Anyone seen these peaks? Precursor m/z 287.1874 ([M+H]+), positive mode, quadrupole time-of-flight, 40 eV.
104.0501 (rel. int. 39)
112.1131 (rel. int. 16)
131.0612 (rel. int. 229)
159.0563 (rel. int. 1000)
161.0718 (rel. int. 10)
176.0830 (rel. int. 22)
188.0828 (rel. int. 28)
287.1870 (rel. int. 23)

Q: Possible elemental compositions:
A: C13H23FN4O2 (-1.3 ppm), C16H22N4O (+2.7 ppm), C14H27N2O2P (-3.1 ppm), C15H26O5 (+7.3 ppm), C13H26N4OS (-9.1 ppm); 11 CHNOPSFCl formulas within 10 ppm
Q: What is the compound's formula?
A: C16H22N4O
Q: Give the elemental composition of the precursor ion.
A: C16H23N4O+
Q: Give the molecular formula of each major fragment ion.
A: 159.0563 C9H7N2O+; 131.0612 C8H7N2+
Q: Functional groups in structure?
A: amide, secondary amine, pyridine, piperidine, imidazole
Q: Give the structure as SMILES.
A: Cc1cnc2cc(C(=O)NCC3(C)CCCNC3)ccn12
